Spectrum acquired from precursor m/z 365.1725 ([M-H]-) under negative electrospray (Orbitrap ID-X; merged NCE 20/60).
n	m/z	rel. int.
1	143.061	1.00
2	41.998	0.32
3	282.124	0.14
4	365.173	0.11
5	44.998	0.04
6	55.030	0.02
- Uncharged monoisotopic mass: 366.1804
- Composition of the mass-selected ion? C19H21N6O2-
- Identify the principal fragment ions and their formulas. 282.124 C16H16N3O2-, 143.061 C9H7N2-, 41.998 CNO-
- Suggest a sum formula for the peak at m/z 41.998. CNO-
- Neutral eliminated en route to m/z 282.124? C3H5N3
- Do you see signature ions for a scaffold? 41.998 = cyanate
- Composition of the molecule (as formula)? C19H22N6O2
- From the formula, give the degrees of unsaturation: 12
- What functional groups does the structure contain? amide; alcohol; benzene ring; imidazole
- Output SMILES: Cn1ncnc1C(=O)NC1CC(Cn2ccnc2-c2ccccc2)CC1O
